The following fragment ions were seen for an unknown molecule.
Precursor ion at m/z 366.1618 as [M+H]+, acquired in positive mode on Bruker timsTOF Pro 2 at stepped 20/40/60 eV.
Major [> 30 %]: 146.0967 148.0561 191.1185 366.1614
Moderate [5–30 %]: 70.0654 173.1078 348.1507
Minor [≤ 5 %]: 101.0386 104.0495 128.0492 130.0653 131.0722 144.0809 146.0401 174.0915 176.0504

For [M+H]+ the neutral molecule weighs 366.1618 - 1.0073 = 365.1545.
73 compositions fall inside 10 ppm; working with C21H20FN3O2 (+1.6 ppm; RDBE 13).
MS2 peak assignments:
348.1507 C21H19FN3O+, loss of water (H2O)
191.1185 C11H15N2O+, loss of C10H6FNO
176.0504 C10H7FNO+, loss of C11H14N2O
173.1078 C11H13N2+, loss of C10H8FNO2
148.0561 C9H7FN+, loss of C12H14N2O2
146.0967 C10H12N+, loss of C11H9FN2O2
70.0654 C4H8N+, loss of C17H13FN2O2
Suggested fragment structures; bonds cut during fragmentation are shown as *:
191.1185 *NC1CCCN(c2ccccc2)C1=O
176.0504 *C(=O)Cc1c[nH]c2ccc(F)cc12
148.0561 *Cc1c[nH]c2ccc(F)cc12
Identification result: 2-(5-fluoro-1H-indol-3-yl)-N-(2-oxo-1-phenylpiperidin-3-yl)acetamide (C21H20FN3O2) with SMILES O=C(Cc1c[nH]c2ccc(F)cc12)NC1CCCN(c2ccccc2)C1=O.
